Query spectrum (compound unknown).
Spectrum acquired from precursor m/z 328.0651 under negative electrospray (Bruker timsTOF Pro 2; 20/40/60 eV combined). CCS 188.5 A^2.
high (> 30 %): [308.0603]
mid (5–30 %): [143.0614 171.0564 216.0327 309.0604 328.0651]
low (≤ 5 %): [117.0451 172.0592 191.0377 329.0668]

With [M-H]- as the ion type, we get M = 328.0651 + 1.0073 = 329.0724.
Formula: C17H13ClFN3O, -2.3 ppm, RDBE 12 (one of 73 candidates at 10 ppm).
Identify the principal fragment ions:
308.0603 C17H11ClN3O-, loss of hydrogen fluoride (FH)
216.0327 C11H7ClN3-, loss of C6H5FO
171.0564 C10H7N2O-, loss of C7H5ClFN
143.0614 C9H7N2-, loss of C8H5ClFNO
Substructure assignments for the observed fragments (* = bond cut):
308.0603 *c1ccccc1NC(=O)c1n[nH]c(-c2ccc(Cl)cc2)c1C
Identified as 5-(4-chlorophenyl)-N-(2-fluorophenyl)-4-methyl-1H-pyrazole-3-carboxamide (C17H13ClFN3O); SMILES: Cc1c(C(=O)Nc2ccccc2F)n[nH]c1-c1ccc(Cl)cc1
